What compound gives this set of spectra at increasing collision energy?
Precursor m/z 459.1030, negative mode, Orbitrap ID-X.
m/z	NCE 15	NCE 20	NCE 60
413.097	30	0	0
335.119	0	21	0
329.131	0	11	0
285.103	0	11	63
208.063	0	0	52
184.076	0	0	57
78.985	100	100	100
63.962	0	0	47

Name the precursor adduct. [M+HCOO]-. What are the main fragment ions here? 413.097 C21H18FN2O4S-; 335.119 C20H16FN2O2-; 285.103 C19H13N2O-; 184.076 C12H10NO-; 78.985 CH3O2S-; 63.962 O2S-. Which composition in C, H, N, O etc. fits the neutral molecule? C21H19FN2O4S. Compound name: 2-[2-fluoro(methylsulfonyl)anilino]-N-(4-phenoxyphenyl)acetamide. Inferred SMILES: CS(=O)(=O)N(CC(=O)Nc1ccc(Oc2ccccc2)cc1)c1ccccc1F.
